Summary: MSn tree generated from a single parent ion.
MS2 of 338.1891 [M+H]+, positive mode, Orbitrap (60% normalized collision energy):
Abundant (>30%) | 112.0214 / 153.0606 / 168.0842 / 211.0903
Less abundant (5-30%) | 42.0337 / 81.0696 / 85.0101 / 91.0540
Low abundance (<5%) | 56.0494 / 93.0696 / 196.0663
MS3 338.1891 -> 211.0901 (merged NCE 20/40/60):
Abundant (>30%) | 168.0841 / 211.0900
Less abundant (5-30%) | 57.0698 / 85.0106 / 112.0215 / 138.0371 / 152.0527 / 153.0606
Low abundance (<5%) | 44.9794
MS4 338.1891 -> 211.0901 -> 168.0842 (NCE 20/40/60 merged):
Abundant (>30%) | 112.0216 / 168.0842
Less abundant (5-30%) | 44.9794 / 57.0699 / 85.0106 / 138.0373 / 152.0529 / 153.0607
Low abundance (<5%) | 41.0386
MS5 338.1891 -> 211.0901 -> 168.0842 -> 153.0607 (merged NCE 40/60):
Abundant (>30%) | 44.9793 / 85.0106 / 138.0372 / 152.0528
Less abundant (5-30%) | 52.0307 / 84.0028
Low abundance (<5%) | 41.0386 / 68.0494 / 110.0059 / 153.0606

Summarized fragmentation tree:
C17H28N3O2S+ -(C7H13NO)-> C10H15N2OS+ -(CHNO)-> C9H14NS+ -(CH3)-> C8H11NS+
Question: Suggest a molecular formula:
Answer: C17H27N3O2S
Question: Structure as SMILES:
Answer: CC(C)(C)c1nc(CCNC(=O)N2CCC3(CCO3)CC2)cs1
